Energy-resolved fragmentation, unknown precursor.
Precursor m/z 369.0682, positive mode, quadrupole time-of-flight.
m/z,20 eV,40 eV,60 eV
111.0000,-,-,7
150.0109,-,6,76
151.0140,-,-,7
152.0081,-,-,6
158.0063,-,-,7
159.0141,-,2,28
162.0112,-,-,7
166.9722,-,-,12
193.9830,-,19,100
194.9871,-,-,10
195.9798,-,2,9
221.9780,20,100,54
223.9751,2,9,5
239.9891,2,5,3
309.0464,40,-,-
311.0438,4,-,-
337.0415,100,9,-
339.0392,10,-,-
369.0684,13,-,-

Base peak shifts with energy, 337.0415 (C15H14ClN2O3S+) first, then 193.9830 (C9H5ClNS+) at the top of the ramp.
Q: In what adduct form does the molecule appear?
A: [M+H]+
Q: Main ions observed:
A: 337.0415 C15H14ClN2O3S+; 309.0464 C14H14ClN2O2S+; 221.9780 C10H5ClNOS+; 193.9830 C9H5ClNS+; 159.0141 C9H5NS+
Q: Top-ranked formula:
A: C16H17ClN2O4S
Q: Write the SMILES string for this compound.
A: COCCN(CC(=O)OC)C(=O)c1csc(-c2ccc(Cl)cc2)n1
Q: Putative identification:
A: methyl 2-{1-[2-(4-chlorophenyl)-1,3-thiazol-4-yl]-N-(2-methoxyethyl)formamido}acetate
